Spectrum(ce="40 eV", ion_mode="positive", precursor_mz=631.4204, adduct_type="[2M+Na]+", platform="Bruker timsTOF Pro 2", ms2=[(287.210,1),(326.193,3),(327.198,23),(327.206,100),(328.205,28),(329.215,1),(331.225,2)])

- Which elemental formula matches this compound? C18H28N2O2
- Known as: 1-[(3R,5S)-4-(2-hydroxyethyl)-3,5-dimethylpiperazin-1-yl]-3-(4-methylphenyl)propan-1-one
- What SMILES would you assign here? Cc1ccc(CCC(=O)N2CC(C)N(CCO)C(C)C2)cc1
